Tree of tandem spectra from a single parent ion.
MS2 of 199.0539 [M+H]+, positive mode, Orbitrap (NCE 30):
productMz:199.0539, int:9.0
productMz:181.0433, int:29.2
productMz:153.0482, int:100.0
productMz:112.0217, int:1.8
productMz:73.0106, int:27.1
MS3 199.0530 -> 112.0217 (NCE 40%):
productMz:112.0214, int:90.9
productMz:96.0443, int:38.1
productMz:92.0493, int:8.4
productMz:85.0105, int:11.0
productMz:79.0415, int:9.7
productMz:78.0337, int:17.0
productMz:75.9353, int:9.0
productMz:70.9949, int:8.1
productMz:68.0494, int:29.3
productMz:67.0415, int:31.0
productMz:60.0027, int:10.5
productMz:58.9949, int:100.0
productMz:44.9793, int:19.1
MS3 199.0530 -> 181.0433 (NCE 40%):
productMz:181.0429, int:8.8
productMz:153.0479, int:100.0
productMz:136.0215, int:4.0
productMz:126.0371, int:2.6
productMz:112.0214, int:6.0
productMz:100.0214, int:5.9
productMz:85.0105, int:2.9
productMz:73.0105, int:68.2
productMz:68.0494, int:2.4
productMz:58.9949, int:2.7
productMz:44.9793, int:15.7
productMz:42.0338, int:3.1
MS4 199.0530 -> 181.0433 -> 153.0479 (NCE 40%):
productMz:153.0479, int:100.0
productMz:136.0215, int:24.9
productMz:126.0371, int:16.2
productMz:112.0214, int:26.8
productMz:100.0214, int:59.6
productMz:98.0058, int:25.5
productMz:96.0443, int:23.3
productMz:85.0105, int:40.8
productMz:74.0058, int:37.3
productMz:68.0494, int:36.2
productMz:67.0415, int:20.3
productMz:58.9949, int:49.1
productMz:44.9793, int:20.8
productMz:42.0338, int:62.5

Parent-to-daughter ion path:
C8H11N2O2S+ -(H2O)-> C8H9N2OS+ -(CO)-> C7H9N2S+
- Candidate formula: C8H10N2O2S
- Output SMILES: Cc1nsc(NC2CC2)c1C(=O)O
- Which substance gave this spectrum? 5-(cyclopropylamino)-3-methyl-1,2-thiazole-4-carboxylic acid
